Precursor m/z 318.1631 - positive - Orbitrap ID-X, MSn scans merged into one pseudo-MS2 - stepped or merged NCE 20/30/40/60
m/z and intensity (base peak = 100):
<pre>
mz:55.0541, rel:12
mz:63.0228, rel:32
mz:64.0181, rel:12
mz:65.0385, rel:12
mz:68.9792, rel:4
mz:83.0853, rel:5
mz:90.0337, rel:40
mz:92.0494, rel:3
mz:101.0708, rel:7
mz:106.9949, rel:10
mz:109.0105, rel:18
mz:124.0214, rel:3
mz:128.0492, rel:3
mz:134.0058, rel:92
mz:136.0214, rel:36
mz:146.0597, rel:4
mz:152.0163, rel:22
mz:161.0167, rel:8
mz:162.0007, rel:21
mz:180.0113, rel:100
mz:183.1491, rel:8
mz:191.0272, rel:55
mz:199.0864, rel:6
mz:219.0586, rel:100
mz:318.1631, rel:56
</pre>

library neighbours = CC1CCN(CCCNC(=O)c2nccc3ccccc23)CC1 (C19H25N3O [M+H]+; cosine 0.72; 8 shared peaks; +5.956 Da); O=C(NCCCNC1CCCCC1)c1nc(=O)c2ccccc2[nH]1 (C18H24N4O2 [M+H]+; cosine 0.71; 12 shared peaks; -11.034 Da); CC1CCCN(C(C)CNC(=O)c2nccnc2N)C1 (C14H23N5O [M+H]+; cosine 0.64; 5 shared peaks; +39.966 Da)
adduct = [M+H]+
formula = C17H23N3OS
rdbe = 8
name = N-[3-(cyclohexylamino)propyl]-1,3-benzothiazole-2-carboxamide
smiles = O=C(NCCCNC1CCCCC1)c1nc2ccccc2s1
